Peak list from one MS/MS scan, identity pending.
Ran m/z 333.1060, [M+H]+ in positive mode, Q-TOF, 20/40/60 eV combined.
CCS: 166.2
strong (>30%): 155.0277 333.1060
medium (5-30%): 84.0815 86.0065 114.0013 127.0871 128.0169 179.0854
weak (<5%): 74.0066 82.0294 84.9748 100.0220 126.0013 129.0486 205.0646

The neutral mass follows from [M+H]+ as 333.1060 - 1.0073 = 332.0987 Da.
Within 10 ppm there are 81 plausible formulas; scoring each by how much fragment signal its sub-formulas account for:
C20H16N2OS +1.2 ppm, 100%
C17H17FN2O2S -2.3 ppm, 100%
C12H20N4O3S2 +3.1 ppm, 100%
Product-ion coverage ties C12H20N4O3S2 with C20H16N2OS; formula assigned as C12H20N4O3S2 (+3.1 ppm, RDBE 5).
Breaking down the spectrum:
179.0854 C6H15N2O2S+, loss of C6H6N2OS
155.0277 C6H7N2OS+, loss of C6H14N2O2S
128.0169 C5H6NOS+, loss of C7H15N3O2S
127.0871 C6H11N2O+, loss of C6H10N2O2S2
114.0013 C4H4NOS+, loss of C8H17N3O2S
86.0065 C3H4NS+, loss of C9H17N3O3S
84.0815 C5H10N+, loss of C7H11N3O3S2; tetrahydropyridinium (piperidine type)
Rough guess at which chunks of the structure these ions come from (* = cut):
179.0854 *N1CCCC(NS(C)(=O)=O)C1
155.0277 *C(=O)c1c(C)nsc1NC
128.0169 *C(=O)c1c(C)nsc1*
127.0871 *NC1CCCN(C(*)=O)C1
Final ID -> C1CC(NS(C)(=O)=O)CN(C(=O)c2c(C)nsc2NC)C1 | C12H20N4O3S2
